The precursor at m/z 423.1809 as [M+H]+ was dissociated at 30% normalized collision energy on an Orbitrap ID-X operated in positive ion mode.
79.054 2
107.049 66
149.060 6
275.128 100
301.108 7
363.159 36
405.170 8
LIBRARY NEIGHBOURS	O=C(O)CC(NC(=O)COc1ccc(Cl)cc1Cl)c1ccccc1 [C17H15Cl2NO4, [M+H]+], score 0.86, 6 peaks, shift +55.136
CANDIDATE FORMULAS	C16H34ClF2N2O2PS (+0.2 ppm), C25H26O6 (+1.6 ppm), C13H33Cl2N6O3P (+1.8 ppm), C14H30F3N4O3PS (+1.9 ppm); 85 CHNOPSFCl formulas within 5 ppm
FORMULA	C25H26O6
FRAGMENTS	405.170 C25H25O5+; 363.159 C23H23O4+; 301.108 C17H17O5+; 275.128 C16H19O4+; 149.060 C9H9O2+
CLASS	1-benzopyrans
NP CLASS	Shikimates and Phenylpropanoids > Coumarins > Pyranocoumarins
GROUPS	carboxylic acid, ketone, phenol, benzene ring
SMILES	C1(C)Oc2c(c(O)c3c(c2C(CC(=O)O)c2ccccc2)OC(C)(C)C=C3)C(=O)C1C
NAME	3-[(7S,8S)-5-hydroxy-2,2,7,8-tetramethyl-6-oxo-7,8-dihydropyrano[3,2-g]chromen-10-yl]-3-phenylpropanoic acid
MAIN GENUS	Calophyllum
